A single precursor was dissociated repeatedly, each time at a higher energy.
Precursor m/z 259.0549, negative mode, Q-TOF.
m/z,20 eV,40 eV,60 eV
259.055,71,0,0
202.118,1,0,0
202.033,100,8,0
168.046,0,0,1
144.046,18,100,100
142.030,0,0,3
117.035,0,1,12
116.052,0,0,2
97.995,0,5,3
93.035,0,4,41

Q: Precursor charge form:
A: [M-H]-
Q: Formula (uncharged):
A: C13H12N2O2S
Q: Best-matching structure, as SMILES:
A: CNC(=O)c1cnc(C=Cc2ccc(O)cc2)s1
